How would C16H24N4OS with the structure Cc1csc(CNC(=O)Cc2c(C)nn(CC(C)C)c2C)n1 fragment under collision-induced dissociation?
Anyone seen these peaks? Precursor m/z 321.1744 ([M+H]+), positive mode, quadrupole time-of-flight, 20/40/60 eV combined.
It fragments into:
high (over 30%): 109.0766 [C6H9N2+] 321.1747 [C16H25N4OS+] 165.1392 [C10H17N2+] 112.0220 [C5H6NS+]
mid (5 to 30%): 193.1336 [C11H17N2O+] 129.0485 [C5H9N2S+]
low (up to 5%): 68.0500 137.0715 [C7H9N2O+]
